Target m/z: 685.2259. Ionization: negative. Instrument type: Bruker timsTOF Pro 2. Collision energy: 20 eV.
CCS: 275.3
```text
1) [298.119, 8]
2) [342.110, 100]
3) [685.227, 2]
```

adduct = [2M-H]-
neutral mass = 343.1168
formula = C17H17N3O5
precursor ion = C34H33N6O10-
name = 6-{[1-(furan-3-carbonyl)piperidin-4-yl]carbamoyl}pyridine-2-carboxylic acid
smiles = O=C(O)c1cccc(C(=O)NC2CCN(C(=O)c3ccoc3)CC2)n1
